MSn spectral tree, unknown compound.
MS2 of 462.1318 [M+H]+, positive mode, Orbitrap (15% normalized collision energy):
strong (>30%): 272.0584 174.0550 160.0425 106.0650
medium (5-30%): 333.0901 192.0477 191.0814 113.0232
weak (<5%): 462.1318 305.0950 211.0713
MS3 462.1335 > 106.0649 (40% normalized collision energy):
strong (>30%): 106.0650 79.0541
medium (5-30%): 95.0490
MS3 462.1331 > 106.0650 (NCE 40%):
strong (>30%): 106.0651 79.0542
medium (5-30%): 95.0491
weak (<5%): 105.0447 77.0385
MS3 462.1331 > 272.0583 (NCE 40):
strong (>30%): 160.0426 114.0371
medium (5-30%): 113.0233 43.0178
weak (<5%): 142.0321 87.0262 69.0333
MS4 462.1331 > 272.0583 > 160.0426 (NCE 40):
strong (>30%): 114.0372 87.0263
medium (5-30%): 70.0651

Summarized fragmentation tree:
C21H24N3O7S+ -(C14H16N2O7S)-> C7H8N+
C21H24N3O7S+ -(C14H16N2O7S)-> C7H8N+
C21H24N3O7S+ -(C10H10N2O2)-> C11H14NO5S+ -(C5H4O3)-> C6H10NO2S+
Formula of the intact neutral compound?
C21H23N3O7S
Library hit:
Lenampicillin
What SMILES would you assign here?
Cc1oc(=O)oc1COC(=O)C1N2C(=O)C(NC(=O)C(N)c3ccccc3)C2SC1(C)C
